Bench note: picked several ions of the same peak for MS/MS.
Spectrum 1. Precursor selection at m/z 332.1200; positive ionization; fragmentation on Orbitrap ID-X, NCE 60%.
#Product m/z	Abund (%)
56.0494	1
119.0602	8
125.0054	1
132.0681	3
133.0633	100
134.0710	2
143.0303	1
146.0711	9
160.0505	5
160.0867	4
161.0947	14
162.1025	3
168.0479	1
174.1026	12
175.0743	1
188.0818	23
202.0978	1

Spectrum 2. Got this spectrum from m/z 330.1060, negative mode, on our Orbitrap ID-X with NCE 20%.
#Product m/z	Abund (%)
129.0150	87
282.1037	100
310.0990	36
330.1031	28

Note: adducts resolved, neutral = 331.1127 from 332.1200 as [M+H]+, 331.1133 from 330.1060 as [M-H]-.
Question: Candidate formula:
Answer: C17H15F2N3O2
Question: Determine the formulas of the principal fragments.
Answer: from the [M+H]+ precursor, 188.0818 C10H10N3O+; 174.1026 C10H12N3+; 161.0947 C9H11N3+; 146.0711 C8H8N3+; 133.0633 C7H7N3+
Question: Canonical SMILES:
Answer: CCn1c(NC(=O)COc2ccc(F)cc2F)nc2ccccc21
Question: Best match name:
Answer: 2-(2,4-difluorophenoxy)-N-(1-ethyl-1H-benzimidazol-2-yl)acetamide
